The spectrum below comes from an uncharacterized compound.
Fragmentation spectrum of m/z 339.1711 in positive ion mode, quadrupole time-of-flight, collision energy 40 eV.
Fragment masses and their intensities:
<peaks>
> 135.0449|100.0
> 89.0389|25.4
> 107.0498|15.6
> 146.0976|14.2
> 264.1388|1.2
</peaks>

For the [M+H]+ case the neutral comes to 339.1711 - 1.0073 = 338.1638 Da.
Note: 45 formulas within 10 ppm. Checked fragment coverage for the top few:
C17H23FN2O4 -1.1 ppm, 100%
C20H22N2O3 +2.3 ppm, 100%
C15H23ClN6O +4.8 ppm, 100%
C14H23N6O2P +5.4 ppm, 100%
C13H19FN8O2 +6.9 ppm, 100%
Result: C20H22N2O3 (+2.3 ppm, RDBE 11). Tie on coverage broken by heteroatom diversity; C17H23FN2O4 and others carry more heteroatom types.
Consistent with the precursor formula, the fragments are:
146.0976 C10H12N+, loss of C10H11NO3
135.0449 C8H7O2+, loss of C12H16N2O
107.0498 C7H7O+, loss of C13H16N2O2
89.0389 C7H5+, loss of C13H18N2O3
Bond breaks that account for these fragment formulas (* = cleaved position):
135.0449 *C(=O)c1cccc(CO)c1
107.0498 *c1cccc(CO)c1
89.0389 *Cc1cccc(*)c1
Note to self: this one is CN(C(=O)c1cccc(CO)c1)C1CCCN(c2ccccc2)C1=O, C20H22N2O3.
